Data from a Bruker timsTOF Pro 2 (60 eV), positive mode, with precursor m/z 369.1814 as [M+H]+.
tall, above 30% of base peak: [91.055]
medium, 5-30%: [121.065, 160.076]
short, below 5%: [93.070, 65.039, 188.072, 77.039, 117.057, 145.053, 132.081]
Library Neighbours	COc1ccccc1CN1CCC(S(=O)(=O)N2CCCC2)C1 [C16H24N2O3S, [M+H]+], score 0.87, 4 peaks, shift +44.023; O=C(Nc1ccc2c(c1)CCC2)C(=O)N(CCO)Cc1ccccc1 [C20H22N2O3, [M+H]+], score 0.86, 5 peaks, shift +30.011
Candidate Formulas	C15H30Cl2N4O2 (-1.2 ppm), C21H24N2O4 (+1.4 ppm), C19H21FN6O (-5.3 ppm), C19H23F3N2O2 (+8.0 ppm); 71 CHNOPSFCl formulas within 10 ppm
Formula	C21H24N2O4
Fragments	160.076 C10H10NO+, 121.065 C8H9O+, 91.055 C7H7+
Diagnostic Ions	91.055 = benzyl/tropylium, 77.039 = phenyl
Smiles	COc1ccccc1CN(CCO)C(=O)c1ccc2c(c1)NC(=O)C2(C)C
Name	N-(2-hydroxyethyl)-N-[(2-methoxyphenyl)methyl]-3,3-dimethyl-2-oxo-2,3-dihydro-1H-indole-6-carboxamide
